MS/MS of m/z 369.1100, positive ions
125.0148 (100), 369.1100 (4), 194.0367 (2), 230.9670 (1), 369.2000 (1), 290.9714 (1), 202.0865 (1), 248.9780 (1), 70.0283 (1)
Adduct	[M+H]+
Formula	C19H17ClN4O2
Precursor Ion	C19H18ClN4O2+
Rdbe	13
Groups	imide; benzene ring; aryl chloride
Smiles	Cc1ccc(N2C(=O)C3N=NN(Cc4ccc(Cl)cc4)C3C2=O)cc1C
Instrument	Orbitrap ID-X
Collision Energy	20% (normalized)
